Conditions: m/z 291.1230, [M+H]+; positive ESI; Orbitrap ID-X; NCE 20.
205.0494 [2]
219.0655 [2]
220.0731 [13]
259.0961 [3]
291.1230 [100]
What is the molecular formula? C16H18O5. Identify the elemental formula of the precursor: C16H19O5+. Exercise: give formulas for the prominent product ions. 220.0731 C12H12O4+. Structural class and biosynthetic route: Shikimates and Phenylpropanoids; Coumarins; Simple coumarins. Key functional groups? alcohol; methoxy; benzene ring. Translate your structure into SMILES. OC(Cc1c(OC)cc2oc(=O)ccc2c1OC)C(=C)C. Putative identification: (-)-Toddanol. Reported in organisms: Toddalia asiatica.
